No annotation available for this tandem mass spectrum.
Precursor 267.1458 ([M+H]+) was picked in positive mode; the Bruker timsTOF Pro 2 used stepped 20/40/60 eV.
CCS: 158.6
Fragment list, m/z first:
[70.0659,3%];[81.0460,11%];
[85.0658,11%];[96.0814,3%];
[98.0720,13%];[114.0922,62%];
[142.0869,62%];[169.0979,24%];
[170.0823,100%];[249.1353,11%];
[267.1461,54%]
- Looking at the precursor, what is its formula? C12H19N4O3+
- Fragment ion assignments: 170.0823 C8H12NO3+; 169.0979 C8H13N2O2+; 142.0869 C7H12NO2+; 114.0922 C6H12NO+; 98.0720 C4H8N3+
- Determine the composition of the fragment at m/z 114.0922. C6H12NO+
- Neutral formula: C12H18N4O3
- Ring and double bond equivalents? 6
- Structure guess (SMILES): N(Cc1ncc[nH]1)C(=O)CN1CCCCC(O)C1=O
